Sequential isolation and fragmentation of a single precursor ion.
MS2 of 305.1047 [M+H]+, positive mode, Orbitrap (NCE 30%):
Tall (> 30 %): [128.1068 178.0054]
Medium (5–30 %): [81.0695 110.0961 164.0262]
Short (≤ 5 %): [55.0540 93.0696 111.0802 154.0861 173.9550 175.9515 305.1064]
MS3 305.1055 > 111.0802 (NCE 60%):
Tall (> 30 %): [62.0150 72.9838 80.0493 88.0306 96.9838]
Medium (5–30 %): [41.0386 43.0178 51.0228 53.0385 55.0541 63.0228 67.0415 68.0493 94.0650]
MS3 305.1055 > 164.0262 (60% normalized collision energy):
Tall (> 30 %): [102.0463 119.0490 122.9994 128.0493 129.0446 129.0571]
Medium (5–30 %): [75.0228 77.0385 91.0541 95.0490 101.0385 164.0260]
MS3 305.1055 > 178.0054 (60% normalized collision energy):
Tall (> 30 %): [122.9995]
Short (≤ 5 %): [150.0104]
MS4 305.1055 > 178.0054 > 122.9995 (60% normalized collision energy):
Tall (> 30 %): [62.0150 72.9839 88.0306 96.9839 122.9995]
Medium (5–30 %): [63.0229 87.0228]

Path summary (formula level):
C16H18ClN2O2+ -(C9H7ClN2O)-> C7H11O+
C16H18ClN2O2+ -(C7H13NO)-> C9H5ClNO+ -(C2HNO)-> C7H4Cl+
1. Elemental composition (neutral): C16H17ClN2O2
2. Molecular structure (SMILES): c1(C(=O)N2CC(C3CCOC3)C2)cc2ccc(Cl)cc2[nH]1
